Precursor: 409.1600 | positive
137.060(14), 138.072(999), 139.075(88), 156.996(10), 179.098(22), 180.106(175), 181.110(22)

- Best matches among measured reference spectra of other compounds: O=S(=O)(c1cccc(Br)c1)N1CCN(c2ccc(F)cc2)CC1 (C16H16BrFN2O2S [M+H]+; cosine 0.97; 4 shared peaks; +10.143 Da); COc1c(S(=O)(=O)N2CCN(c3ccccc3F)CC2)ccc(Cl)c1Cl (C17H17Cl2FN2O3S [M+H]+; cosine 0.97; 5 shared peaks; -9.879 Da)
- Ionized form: [M+H]+
- Candidate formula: C20H25FN2O4S
- Annotated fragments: 138.072 C8H9FN+
- What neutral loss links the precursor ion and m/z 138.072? C12H17NO4S
- Structure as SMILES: CCOc1ccc(OCC)c(S(=O)(=O)N2CCN(c3ccc(F)cc3)CC2)c1
- Instrument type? Bruker timsTOF Pro 2
- Which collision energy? 40 eV
- CCS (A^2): 195.8
